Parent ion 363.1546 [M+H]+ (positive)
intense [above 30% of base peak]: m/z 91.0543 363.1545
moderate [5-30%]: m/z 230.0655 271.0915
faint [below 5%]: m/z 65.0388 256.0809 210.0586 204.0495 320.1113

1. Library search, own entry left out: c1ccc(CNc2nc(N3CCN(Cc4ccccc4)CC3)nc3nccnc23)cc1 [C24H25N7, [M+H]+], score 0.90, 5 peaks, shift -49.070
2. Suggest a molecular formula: C17H17F3N6
3. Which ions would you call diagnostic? 91.0543 = benzyl/tropylium
4. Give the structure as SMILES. FC(F)(F)c1nc(N2CCN(Cc3ccccc3)CC2)c2nc[nH]c2n1
5. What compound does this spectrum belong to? 6-(4-benzylpiperazin-1-yl)-2-(trifluoromethyl)-9H-purine
6. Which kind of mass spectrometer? Bruker timsTOF Pro 2
7. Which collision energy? stepped 20/40/60 eV
8. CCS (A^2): 187.0
